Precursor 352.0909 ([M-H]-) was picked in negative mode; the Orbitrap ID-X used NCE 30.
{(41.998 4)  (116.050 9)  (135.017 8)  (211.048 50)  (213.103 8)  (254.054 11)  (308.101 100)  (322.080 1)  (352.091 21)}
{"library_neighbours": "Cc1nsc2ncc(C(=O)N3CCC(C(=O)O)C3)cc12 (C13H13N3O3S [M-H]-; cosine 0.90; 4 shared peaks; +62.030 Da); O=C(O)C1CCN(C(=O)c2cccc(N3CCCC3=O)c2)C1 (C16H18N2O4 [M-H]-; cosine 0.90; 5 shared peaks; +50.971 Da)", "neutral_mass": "353.0987", "formula": "C16H14F3N3O3", "fragments": "308.101 C15H13F3N3O-, 211.048 C10H6F3N2-, 135.017 C4H2F3N2-, 116.050 C8H6N-, 41.998 CNO-", "rdbe": "10", "smiles": "O=C(O)C1CCN(C(=O)c2cccc(-n3ccc(C(F)(F)F)n3)c2)C1"}
